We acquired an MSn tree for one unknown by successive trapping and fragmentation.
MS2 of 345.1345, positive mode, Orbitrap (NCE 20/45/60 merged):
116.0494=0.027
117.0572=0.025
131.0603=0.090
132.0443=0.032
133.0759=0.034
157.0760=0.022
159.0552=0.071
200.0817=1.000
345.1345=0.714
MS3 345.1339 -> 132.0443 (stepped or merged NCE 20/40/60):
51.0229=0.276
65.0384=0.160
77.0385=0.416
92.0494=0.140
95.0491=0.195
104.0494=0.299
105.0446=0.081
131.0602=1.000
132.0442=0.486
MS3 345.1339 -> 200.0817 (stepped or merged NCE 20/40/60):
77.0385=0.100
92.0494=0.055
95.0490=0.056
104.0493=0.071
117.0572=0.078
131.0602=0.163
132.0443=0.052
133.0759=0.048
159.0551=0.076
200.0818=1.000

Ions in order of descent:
C20H17N4O2+ -(C9H7NO)-> C11H10N3O+
1. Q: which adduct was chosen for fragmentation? [M+H]+
2. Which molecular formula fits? C20H16N4O2
3. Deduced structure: Cc1cc(NC(=O)c2cc(-c3ccccc3)on2)n(-c2ccccc2)n1
